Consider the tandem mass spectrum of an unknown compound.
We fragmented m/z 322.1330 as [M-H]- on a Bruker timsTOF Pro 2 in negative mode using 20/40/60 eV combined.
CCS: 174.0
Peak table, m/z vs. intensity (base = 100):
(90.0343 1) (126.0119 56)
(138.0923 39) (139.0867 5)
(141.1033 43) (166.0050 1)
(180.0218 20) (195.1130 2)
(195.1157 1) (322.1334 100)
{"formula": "C16H22ClN3O2", "smiles": "CNC(=O)C1CCN(CCC(=O)Nc2cccc(Cl)c2)CC1"}
